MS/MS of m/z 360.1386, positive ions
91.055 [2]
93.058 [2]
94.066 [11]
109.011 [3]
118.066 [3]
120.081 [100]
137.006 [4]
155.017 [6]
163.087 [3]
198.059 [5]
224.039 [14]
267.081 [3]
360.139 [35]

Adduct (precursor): [M+H]+
Molecular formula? C18H21N3O3S
Fragment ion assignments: 224.039 C10H10NO3S+; 120.081 C8H10N+; 94.066 C6H8N+
Compound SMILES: CC(Cc1ccncc1)NC(=O)N1CCS(=O)(=O)c2ccccc2C1
Instrument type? Bruker timsTOF Pro 2
Which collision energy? 20/40/60 eV combined
CCS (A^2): 178.0
